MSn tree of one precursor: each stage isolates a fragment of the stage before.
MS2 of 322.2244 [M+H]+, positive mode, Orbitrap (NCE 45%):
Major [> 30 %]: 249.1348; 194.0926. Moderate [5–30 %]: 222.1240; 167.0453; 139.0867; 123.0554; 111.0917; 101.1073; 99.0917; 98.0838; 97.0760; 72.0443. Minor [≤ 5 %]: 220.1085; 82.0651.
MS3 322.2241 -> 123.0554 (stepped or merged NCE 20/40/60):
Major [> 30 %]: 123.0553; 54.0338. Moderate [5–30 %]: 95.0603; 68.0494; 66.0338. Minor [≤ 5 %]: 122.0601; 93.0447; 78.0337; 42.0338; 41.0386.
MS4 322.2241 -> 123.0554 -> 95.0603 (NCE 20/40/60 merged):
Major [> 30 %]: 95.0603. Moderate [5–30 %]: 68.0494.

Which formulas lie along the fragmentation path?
C16H28N5O2+ -(C10H21N3O)-> C6H7N2O+ -(CO)-> C5H7N2+
Which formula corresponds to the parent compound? C16H27N5O2. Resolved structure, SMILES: Cc1cc(C(=O)N2CCN(C)CC2)nn1CC(=O)NCC(C)C.
